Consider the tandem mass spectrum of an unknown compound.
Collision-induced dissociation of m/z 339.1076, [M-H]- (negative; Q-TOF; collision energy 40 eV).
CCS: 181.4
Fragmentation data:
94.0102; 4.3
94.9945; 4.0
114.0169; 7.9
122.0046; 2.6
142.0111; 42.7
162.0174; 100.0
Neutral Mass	340.1147
Fragments	162.0174 C6H3F3NO-; 142.0111 C6H2F2NO-
Formula	C15H15F3N4O2
Smiles	CN(C)c1ncccc1CNC(=O)c1ccc(C(F)(F)F)c(=O)[nH]1
